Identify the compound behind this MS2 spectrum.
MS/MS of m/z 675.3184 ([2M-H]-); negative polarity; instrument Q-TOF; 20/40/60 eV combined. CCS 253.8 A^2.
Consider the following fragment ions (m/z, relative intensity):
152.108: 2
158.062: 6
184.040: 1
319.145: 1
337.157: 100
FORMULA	C20H22N2O3
SMILES	CC(C)(C)c1cnc(CCC(=O)Nc2cccc3ccc(O)cc23)o1
NAME	3-(5-tert-butyl-1,3-oxazol-2-yl)-N-(7-hydroxynaphthalen-1-yl)propanamide
